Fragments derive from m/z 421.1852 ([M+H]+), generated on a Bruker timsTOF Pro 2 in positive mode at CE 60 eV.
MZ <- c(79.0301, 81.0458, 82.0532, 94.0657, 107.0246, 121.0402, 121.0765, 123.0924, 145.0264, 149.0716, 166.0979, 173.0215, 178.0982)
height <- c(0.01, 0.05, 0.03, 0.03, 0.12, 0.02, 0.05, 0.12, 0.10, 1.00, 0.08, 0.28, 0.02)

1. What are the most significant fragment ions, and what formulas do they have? 173.0215 C8H4F3O+; 166.0979 C8H12N3O+; 145.0264 C7H4F3+; 121.0765 C7H9N2+
2. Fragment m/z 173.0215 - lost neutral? C13H20N4O
3. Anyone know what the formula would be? C21H23F3N4O2
4. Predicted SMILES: O=C(NC1CCN(C(=O)c2ccccc2C(F)(F)F)CC1)c1cnc2n1CCCC2
5. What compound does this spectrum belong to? N-{1-[2-(trifluoromethyl)benzoyl]piperidin-4-yl}-5H,6H,7H,8H-imidazo[1,2-a]pyridine-3-carboxamide
